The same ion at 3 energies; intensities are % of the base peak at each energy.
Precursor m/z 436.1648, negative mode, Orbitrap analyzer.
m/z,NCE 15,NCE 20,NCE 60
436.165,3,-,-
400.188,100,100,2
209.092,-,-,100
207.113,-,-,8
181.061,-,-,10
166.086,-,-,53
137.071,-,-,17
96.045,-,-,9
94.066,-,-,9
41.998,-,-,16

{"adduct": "[M+Cl]-", "formula": "C21H27N3O5", "name": "ETHYL 5-(3-{[(FURAN-2-YL)METHYL]CARBAMOYL}PIPERIDINE-1-CARBONYL)-2,4-DIMETHYL-1H-PYRROLE-3-CARBOXYLATE", "smiles": "CCOC(=O)c1c(C)[nH]c(C(=O)N2CCCC(C(=O)NCc3ccco3)C2)c1C"}
